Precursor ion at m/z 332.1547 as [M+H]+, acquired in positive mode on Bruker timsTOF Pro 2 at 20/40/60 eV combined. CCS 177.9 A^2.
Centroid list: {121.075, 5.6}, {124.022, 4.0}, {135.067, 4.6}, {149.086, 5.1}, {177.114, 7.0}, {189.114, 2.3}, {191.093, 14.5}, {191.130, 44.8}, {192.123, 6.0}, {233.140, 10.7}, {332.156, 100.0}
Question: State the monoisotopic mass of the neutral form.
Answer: 331.1467
Question: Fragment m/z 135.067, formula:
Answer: C6H7N4+
Question: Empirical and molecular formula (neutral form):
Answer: C16H21N5OS
Question: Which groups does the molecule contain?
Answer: morpholine; pyrrolidine; thiazole; pyrimidine
Question: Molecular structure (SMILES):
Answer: Cc1csc(C2CN(c3cc(N4CCCC4)ncn3)CCO2)n1
Question: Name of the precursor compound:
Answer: 2-(4-methyl-1,3-thiazol-2-yl)-4-[6-(pyrrolidin-1-yl)pyrimidin-4-yl]morpholine
